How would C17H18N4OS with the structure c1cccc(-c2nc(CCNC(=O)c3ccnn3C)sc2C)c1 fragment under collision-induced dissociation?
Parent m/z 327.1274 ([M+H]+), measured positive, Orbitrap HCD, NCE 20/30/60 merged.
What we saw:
Big peaks | 202.069
Mid-size peaks | 105.070, 109.039, 115.054, 116.062, 134.018, 149.042, 327.128
Small peaks | 147.026, 148.034
